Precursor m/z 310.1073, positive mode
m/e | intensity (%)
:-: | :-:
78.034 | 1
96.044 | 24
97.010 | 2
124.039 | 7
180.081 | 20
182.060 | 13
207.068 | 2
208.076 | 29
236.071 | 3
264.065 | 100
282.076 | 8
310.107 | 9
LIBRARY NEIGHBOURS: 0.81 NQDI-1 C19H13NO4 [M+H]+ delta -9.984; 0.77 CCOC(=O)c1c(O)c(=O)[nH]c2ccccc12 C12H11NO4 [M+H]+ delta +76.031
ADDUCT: [M+H]+
FORMULA: C18H15NO4
GROUPS: ester; benzene ring; pyridine
SMILES: CCOC(=O)c1cc(Oc2ccccc2)c2ccccn2c1=O
INSTRUMENT: Orbitrap ID-X
COLLISION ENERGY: stepped or merged NCE 15/20/60
